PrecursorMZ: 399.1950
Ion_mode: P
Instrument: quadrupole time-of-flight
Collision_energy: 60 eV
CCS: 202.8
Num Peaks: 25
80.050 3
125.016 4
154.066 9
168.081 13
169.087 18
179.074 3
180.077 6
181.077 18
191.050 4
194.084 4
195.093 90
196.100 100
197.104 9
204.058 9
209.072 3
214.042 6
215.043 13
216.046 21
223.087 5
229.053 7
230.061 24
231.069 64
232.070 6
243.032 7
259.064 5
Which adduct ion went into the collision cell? [M+H]+. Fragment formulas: 259.064 C14H12ClN2O+, 243.032 C13H8ClN2O+, 231.069 C13H12ClN2+, 229.053 C13H10ClN2+, 223.087 C14H11N2O+, 214.042 C13H9ClN+, 196.100 C13H12N2+, 181.077 C12H9N2+. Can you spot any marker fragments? 125.016 = chlorobenzyl. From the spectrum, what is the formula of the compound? C22H27ClN4O. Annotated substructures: amide, tertiary amine, benzene ring, pyrrolidine, pyrazole, aryl chloride. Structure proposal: Cc1ccc(-n2ncc(C(=O)NCC3CCN(C4CC4)C3)c2C2CC2)cc1Cl. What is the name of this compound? 1-(3-chloro-4-methylphenyl)-5-cyclopropyl-N-[(1-cyclopropylpyrrolidin-3-yl)methyl]-1H-pyrazole-4-carboxamide.
